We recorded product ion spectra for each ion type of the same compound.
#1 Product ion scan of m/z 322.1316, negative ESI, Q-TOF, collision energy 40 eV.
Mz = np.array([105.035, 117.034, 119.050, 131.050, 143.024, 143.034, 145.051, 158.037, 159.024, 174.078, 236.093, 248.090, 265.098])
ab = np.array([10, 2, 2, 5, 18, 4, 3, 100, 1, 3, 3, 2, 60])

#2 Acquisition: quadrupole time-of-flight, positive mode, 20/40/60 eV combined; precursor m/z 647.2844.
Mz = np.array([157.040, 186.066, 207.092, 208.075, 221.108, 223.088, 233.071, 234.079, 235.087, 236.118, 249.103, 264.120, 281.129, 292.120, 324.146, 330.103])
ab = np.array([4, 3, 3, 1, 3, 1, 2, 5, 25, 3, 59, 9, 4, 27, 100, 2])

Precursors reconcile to 323.1389 from 322.1316 as [M-H]-; 323.1386 from 647.2844 as [2M+H]+.
Which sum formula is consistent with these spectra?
C17H17N5O2
Major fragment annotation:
from the [2M+H]+ precursor, 324.146 C17H18N5O2+; 292.120 C16H14N5O+
Best-matching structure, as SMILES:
COC(C(=O)Nc1cccc(-c2nnnn2C)c1)c1ccccc1
Library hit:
2-methoxy-N-[3-(1-methyl-1H-1,2,3,4-tetrazol-5-yl)phenyl]-2-phenylacetamide
